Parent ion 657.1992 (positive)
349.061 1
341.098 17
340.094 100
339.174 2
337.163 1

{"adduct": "[2M+Na]+", "formula": "C15H16ClN5O", "rdbe": "10", "instrument": "Bruker timsTOF Pro 2", "collision_energy": "20 eV", "ccs": "251.7"}
